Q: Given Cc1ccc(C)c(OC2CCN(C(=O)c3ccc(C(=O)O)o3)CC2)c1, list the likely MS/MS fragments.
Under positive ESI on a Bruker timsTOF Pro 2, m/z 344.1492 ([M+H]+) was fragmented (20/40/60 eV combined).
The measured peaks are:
strong (>30%): 139.004 222.077
medium (5-30%): 84.081 95.013 168.030 344.149
CCS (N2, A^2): 188.8
